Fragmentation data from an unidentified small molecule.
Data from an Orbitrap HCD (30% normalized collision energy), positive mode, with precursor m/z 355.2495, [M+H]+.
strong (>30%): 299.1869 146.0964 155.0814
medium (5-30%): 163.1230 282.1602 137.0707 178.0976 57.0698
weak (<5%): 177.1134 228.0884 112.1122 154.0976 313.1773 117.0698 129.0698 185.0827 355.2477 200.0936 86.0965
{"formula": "C21H30N4O", "smiles": "CC(C)c1cc(C(=O)N2CC(N)C(c3ccccc3)C2)nn1C(C)(C)C", "name": "(3S,4R)-1-[1-tert-butyl-5-(propan-2-yl)-1H-pyrazole-3-carbonyl]-4-phenylpyrrolidin-3-amine"}
